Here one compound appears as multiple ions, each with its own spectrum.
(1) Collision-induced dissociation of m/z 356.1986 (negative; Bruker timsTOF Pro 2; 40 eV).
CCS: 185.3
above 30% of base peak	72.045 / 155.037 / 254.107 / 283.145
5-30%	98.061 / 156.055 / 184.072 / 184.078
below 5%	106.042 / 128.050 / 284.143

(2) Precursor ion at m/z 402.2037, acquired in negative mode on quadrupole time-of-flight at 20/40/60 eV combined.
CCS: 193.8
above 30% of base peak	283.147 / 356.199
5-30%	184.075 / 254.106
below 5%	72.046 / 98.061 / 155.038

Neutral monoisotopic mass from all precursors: 357.2059 from 356.1986 as [M-H]-, 357.2055 from 402.2037 as [M+HCOO]-.
Q: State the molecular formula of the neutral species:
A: C20H27N3O3
Q: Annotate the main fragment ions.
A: from the [M-H]- precursor, 283.145 C17H19N2O2-, 254.107 C15H14N2O2-, 184.078 C12H10NO-, 155.037 C10H5NO-, 72.045 C3H6NO-
Q: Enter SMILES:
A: CCn1cc(CC(=O)N2CCCC(O)(CC(=O)NC)C2)c2ccccc21
Q: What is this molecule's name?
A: 2-{1-[2-(1-ethyl-1H-indol-3-yl)acetyl]-3-hydroxypiperidin-3-yl}-N-methylacetamide
